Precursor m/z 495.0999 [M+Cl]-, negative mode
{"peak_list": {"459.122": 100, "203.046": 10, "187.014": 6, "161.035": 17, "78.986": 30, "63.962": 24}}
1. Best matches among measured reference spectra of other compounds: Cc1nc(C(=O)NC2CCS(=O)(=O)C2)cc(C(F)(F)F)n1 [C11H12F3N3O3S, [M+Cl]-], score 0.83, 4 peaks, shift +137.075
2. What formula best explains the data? C22H24N2O7S
3. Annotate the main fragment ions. 459.122 C22H23N2O7S-, 78.986 CH3O2S-, 63.962 O2S-
4. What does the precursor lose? ClH (hydrogen chloride) to 459.122
5. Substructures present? amide; imide; sulfone; methoxy; benzene ring
6. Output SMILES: CCOc1cc(C(CS(C)(=O)=O)N2C(=O)c3cccc(NC(C)=O)c3C2=O)ccc1OC
7. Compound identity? Apremilast
8. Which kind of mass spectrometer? Orbitrap ID-X, MSn scans merged into one pseudo-MS2
9. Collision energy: merged NCE 15/20/40/60
